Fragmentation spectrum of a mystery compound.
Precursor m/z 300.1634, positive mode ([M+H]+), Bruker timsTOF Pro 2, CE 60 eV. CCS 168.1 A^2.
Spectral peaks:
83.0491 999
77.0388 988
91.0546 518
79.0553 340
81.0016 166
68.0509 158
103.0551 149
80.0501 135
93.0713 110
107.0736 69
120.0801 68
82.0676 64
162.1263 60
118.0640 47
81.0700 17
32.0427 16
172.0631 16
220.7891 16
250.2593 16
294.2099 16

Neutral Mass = 299.1555
Precursor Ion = C15H26NO3S+
Fragments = 103.0551 C8H7+, 91.0546 C7H7+, 83.0491 C5H7O+, 81.0016 CH5O2S+, 80.0501 C5H6N+, 79.0553 C6H7+, 77.0388 C6H5+, 68.0509 C4H6N+
Formula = C15H25NO3S
Rdbe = 4
Groups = amide
Name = 1-(2,3-dicyclopropylazetidin-1-yl)-3-methanesulfonyl-2-methylbutan-1-one
Smiles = O=C(C(C)C(C)S(C)(=O)=O)N1CC(C2CC2)C1C1CC1
